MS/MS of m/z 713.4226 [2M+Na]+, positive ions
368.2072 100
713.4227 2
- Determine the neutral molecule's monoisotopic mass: 345.2165
- Formula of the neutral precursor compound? C18H27N5O2
- Instrument: Bruker timsTOF Pro 2
- Which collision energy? 20 eV
- Collision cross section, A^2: 263.2
